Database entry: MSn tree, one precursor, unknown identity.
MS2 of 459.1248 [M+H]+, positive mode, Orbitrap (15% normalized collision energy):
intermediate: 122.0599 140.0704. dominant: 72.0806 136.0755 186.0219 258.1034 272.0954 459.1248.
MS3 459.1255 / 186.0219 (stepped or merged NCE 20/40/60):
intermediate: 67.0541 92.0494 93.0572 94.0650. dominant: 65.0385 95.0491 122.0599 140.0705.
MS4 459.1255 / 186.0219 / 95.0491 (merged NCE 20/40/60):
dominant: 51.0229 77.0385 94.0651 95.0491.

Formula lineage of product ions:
C19H27N2O7S2+, minus C12H19NO4S gives C7H8NO3S+, minus CHNO2S gives C6H7O+
Formula: C19H26N2O7S2
Smiles: c1(OC)ccc(S(=O)(=O)N(CC)CC)cc1NS(=O)(=O)c1cc(OC)ccc1OC
